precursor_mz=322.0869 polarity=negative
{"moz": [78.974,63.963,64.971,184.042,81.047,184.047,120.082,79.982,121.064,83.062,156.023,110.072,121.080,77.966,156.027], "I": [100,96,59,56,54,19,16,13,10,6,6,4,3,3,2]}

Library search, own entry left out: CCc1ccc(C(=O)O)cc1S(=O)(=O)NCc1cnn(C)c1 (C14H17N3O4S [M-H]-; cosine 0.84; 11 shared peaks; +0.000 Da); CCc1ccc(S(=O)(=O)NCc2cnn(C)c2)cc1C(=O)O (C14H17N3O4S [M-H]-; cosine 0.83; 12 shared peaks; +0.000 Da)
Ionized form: [M-H]-
Which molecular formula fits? C14H17N3O4S
Major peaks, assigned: 81.047 C4H5N2-; 79.982 H2NO2S-; 78.974 HNO2S-; 64.971 HO2S-; 63.963 O2S-
Double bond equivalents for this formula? 8
Which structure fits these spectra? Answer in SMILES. C(=O)(O)c1cc(C)c(C)c(S(=O)(=O)NCc2cnn(C)c2)c1
Identify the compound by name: 3,4-dimethyl-5-{[(1-methyl-1H-pyrazol-4-yl)methyl]sulfamoyl}benzoic acid
MS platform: Bruker timsTOF Pro 2
CE: 60 eV
CCS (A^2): 172.4
